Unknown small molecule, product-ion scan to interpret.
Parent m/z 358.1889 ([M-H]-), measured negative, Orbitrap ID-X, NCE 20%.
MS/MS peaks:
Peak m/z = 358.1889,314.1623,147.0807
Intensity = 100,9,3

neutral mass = 359.1957
precursor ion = C18H24N5O3-
fragments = 314.1623 C16H20N5O2-
formula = C18H25N5O3
rdbe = 9
groups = amide, piperidine, pyrazole
smiles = Cc1noc(C2(C)CCN(C(=O)c3n[nH]c4c3CC(C)OC4C)CC2)n1
